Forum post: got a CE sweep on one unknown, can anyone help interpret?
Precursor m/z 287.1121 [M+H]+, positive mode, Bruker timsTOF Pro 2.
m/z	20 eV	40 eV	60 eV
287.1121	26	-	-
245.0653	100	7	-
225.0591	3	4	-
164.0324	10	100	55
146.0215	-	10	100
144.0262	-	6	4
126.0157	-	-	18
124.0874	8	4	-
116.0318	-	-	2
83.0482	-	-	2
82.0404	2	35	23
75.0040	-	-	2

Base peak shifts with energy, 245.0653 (C9H8F3N4O+) first, then 146.0215 (C6H3F3N+) at the top of the ramp.
{"fragments": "245.0653 C9H8F3N4O+, 164.0324 C6H5F3NO+, 146.0215 C6H3F3N+, 82.0404 C3H4N3+", "formula": "C12H13F3N4O", "smiles": "CC(C)n1ncnc1Cn1cc(C(F)(F)F)ccc1=O"}
